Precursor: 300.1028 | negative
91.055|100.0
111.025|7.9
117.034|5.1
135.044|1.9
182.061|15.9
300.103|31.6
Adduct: [M-H]-
Neutral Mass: 301.1103
Formula: C20H15NO2
Fragments: 182.061 C12H8NO-; 117.034 C8H5O-; 91.055 C7H7-
Name: N-Dibenzo[b,d]furan-3-yl-2-phenylacetamide
Smiles: O=C(Cc1ccccc1)Nc1ccc2c(c1)oc1ccccc12
Instrument: Orbitrap ID-X
Collision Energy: 30% (normalized)
